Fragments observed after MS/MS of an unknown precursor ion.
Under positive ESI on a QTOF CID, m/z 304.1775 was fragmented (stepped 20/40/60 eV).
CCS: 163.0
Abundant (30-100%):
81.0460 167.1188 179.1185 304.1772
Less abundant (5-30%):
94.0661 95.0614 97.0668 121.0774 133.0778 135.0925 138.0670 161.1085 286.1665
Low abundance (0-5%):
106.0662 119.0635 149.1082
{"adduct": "[M+H]+", "formula": "C15H21N5O2", "groups": "amide, pyrazole", "smiles": "Cn1nccc1C1OCCCC1CNC(=O)Cn1cccn1", "name": "N-{[(2R,3S)-2-(1-methyl-1H-pyrazol-5-yl)oxan-3-yl]methyl}-2-(1H-pyrazol-1-yl)acetamide"}
